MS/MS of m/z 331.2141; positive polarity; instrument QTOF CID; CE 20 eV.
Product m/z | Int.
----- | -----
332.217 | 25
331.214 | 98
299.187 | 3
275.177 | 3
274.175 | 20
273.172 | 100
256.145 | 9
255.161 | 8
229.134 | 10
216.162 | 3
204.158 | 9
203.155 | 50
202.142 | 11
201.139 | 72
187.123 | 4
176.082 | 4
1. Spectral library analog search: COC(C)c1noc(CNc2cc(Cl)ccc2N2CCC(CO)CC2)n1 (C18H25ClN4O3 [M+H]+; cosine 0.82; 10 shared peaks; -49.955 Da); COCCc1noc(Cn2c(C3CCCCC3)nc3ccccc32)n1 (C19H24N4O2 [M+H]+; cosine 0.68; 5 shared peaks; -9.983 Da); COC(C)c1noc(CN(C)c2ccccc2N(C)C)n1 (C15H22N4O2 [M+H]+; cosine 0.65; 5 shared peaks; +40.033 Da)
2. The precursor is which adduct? [M+H]+
3. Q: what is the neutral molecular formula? C18H26N4O2
4. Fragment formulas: 273.172 C15H21N4O+, 256.145 C15H18N3O+, 255.161 C15H19N4+, 203.155 C13H19N2+, 201.139 C13H17N2+
5. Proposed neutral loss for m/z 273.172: C3H6O
6. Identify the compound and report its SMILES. COC(C)c1noc(CNc2ccccc2N2CCCCCC2)n1
